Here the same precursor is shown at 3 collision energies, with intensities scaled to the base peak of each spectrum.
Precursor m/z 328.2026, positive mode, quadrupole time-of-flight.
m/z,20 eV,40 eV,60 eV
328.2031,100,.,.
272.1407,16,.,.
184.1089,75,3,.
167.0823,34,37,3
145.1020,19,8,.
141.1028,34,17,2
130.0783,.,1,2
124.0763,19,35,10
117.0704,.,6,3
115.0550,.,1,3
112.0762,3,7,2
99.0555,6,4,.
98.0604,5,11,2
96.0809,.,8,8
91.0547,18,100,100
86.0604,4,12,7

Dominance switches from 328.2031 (C19H26N3O2+) to 91.0547 (C7H7+) across the collision energy range.
adduct	[M+H]+
fragments	272.1407 C15H18N3O2+; 184.1089 C8H14N3O2+; 167.0823 C8H11N2O2+; 145.1020 C11H13+; 141.1028 C7H13N2O+; 124.0763 C7H10NO+; 98.0604 C5H8NO+; 91.0547 C7H7+
formula	C19H25N3O2
smiles	C1CC1CC(NC(=O)N1CC(N2CCCC2=O)C1)c1ccccc1
